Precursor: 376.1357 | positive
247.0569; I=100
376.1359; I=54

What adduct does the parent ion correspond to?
[M+H]+
Formula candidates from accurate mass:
C20H19F2NO4 (+0.6 ppm), C14H23FN5O2PS (-2.6 ppm), C16H15F2N7O2 (+7.7 ppm); 96 CHNOPSFCl formulas within 10 ppm
From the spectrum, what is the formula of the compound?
C20H19F2NO4
Peak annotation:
247.0569 C14H9F2O2+
Putative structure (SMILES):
O=C(c1ccc(-c2ccc(OC)cc2F)cc1F)N1CCC(C(=O)O)CC1
Identify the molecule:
1-{2',3-difluoro-4'-methoxy-[1,1'-biphenyl]-4-carbonyl}piperidine-4-carboxylic acid
MS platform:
Bruker timsTOF Pro 2
CE:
20 eV
CCS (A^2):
191.6
